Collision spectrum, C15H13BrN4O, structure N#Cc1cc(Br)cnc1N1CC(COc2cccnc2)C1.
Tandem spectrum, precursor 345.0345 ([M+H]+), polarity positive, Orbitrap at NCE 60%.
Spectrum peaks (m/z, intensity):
- s (> 30 %): 96.0443
- m (5–30 %): 133.0522 144.0682 170.0714 198.9503 209.9665 232.9711 249.9976
